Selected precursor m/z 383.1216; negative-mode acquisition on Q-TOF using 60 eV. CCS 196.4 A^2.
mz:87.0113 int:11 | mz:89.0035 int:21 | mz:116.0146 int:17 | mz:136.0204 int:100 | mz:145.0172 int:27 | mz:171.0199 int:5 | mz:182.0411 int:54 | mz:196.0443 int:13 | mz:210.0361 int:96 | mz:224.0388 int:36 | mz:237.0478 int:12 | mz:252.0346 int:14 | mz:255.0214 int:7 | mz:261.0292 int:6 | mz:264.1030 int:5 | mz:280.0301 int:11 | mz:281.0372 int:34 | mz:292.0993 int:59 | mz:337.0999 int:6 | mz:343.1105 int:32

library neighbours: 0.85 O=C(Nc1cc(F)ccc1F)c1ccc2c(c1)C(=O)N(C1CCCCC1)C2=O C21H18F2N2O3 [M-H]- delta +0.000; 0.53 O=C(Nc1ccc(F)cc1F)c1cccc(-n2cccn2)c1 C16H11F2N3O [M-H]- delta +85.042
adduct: [M-H]-
formula: C21H18F2N2O3
smiles: O=C(Nc1ccc(F)cc1F)c1ccc2c(c1)C(=O)N(C1CCCCC1)C2=O
name: 2-cyclohexyl-N-(2,4-difluorophenyl)-1,3-dioxo-2,3-dihydro-1H-isoindole-5-carboxamide
